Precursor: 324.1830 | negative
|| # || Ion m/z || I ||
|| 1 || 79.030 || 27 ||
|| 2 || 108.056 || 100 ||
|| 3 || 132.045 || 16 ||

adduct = [M-H]-
neutral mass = 325.1903
candidate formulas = C18H23N5O (0.0 ppm), C10H25ClFN9 (-0.8 ppm), C18H31NS2 (+1.5 ppm); 10 CHNOPSFCl formulas within 5 ppm
formula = C18H23N5O
smiles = Cc1ccccc1NC(=O)N1CCC(N(C)c2ccncn2)CC1
instrument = Orbitrap ID-X
collision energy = NCE 60
